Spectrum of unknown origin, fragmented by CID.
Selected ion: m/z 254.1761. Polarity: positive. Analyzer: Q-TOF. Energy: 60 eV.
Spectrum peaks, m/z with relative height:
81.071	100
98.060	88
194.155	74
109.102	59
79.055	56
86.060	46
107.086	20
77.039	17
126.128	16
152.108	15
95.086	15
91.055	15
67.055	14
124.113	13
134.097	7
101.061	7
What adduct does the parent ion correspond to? [M+H]+. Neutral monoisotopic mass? 253.1678. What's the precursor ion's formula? C14H24NO3+. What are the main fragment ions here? 194.155 C12H20NO+, 98.060 C5H8NO+, 81.071 C6H9+. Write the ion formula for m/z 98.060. C5H8NO+. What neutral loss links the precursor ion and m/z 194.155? C2H4O2. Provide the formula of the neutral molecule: C14H23NO3. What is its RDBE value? 4. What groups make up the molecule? ester, amide, methoxy, pyrrolidine. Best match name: methyl 5-{2-azaspiro[4.4]nonan-2-yl}-5-oxopentanoate. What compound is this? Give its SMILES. COC(=O)CCCC(=O)N1CCC2(CCCC2)C1.
